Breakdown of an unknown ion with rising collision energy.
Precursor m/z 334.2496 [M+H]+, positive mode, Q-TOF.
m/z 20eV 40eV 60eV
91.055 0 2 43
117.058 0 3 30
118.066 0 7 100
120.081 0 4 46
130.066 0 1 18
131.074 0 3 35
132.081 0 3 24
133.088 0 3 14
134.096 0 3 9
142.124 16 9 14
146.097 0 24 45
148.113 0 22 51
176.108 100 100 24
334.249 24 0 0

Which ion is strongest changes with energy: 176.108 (C11H14NO+) at the low end, 118.066 (C8H8N+) at the high end.
Question: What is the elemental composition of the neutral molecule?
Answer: C19H31N3O2
Question: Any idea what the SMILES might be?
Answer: C1CN(c2ccccc2CNCC2CCN(CCO)CC2)CCO1
